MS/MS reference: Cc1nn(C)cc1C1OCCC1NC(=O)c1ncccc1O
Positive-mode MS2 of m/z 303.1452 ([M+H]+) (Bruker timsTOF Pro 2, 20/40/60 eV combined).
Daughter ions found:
{"data": [[86.0612, 12], [94.0299, 31], [97.0769, 6], [109.0771, 39], [122.0247, 14], [135.0926, 7], [137.0719, 7], [147.0926, 10], [152.1190, 8], [164.1189, 34], [182.1295, 19], [189.0668, 8], [207.0775, 100], [285.1351, 29], [303.1461, 22]]}
